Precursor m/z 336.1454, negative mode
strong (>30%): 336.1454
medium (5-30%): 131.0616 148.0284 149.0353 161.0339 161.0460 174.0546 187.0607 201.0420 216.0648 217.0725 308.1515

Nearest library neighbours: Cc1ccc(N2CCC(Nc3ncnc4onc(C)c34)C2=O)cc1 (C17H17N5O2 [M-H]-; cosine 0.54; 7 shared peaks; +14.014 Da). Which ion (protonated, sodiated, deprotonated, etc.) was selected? [M-H]-. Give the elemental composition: C18H19N5O2. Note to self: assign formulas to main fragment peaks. 308.1515 C17H18N5O-; 217.0725 C10H9N4O2-; 216.0648 C10H8N4O2-; 201.0420 C9H5N4O2-; 187.0607 C9H7N4O-; 161.0460 C7H5N4O-; 131.0616 C8H7N2-. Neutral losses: CO (carbon monoxide) to 308.1515. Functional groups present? lactam, benzene ring, pyrimidine. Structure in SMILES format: Cc1ccc(N2CCCC(Nc3ncnc4onc(C)c34)C2=O)cc1. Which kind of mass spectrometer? Bruker timsTOF Pro 2. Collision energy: stepped 20/40/60 eV. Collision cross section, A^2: 194.6.
